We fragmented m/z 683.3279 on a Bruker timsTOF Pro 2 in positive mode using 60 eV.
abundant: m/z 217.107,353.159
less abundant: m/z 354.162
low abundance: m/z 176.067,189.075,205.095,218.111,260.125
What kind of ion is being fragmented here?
[2M+Na]+
Which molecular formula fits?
C17H22N4O3
Calculated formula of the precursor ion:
C34H44N8NaO6+
SMILES:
O=C(CCC1CCCO1)NCc1nc(COc2ccccc2)n[nH]1
